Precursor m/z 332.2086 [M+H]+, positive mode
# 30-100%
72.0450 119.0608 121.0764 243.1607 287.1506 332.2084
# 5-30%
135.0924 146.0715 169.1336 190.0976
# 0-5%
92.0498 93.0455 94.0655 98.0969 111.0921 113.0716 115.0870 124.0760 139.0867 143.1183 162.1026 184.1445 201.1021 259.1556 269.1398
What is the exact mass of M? 331.2008
Candidate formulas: C17H25N5O2 (+1.5 ppm), C16H30ClN3O2 (-4.0 ppm), C12H26ClN9 (+4.1 ppm), C12H25F4N5O (+5.4 ppm); 16 CHNOPSFCl formulas within 10 ppm
Provide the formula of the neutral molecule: C17H25N5O2
Can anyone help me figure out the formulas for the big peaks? 287.1506 C15H19N4O2+, 243.1607 C14H19N4+, 121.0764 C7H9N2+
Loss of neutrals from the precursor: C2H7N (dimethylamine or ethylamine) to 287.1506
Putative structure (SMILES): CN(C)C(=O)N1CCN(C(=O)c2ccnc(C3CC3)n2)C(C)(C)C1
Which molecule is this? 4-(2-cyclopropylpyrimidine-4-carbonyl)-N,N,3,3-tetramethylpiperazine-1-carboxamide
Instrument: Bruker timsTOF Pro 2
CE: 20/40/60 eV combined
CCS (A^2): 185.1
